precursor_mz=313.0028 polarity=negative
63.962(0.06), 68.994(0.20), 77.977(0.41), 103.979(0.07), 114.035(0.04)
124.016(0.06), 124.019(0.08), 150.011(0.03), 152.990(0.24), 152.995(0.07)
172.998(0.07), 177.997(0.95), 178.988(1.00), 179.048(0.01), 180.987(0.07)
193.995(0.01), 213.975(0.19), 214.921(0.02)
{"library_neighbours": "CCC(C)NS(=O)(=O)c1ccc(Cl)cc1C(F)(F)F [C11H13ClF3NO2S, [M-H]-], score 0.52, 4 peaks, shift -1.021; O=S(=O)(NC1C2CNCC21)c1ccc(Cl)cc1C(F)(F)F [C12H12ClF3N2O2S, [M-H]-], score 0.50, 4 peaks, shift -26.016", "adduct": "[M-H]-", "formula": "C10H10ClF3N2O2S", "fragments": "213.975 C8H5ClNO2S-; 178.988 C7H3ClF3-; 177.997 C8H4NO2S-; 68.994 CF3-; 63.962 O2S-", "groups": "secondary amine, sulfonamide, benzene ring, trifluoromethyl, aryl chloride", "smiles": "O=S(=O)(NC1CNC1)c1ccc(Cl)cc1C(F)(F)F", "instrument": "Bruker timsTOF Pro 2", "collision_energy": "60 eV", "ccs": "167.9"}
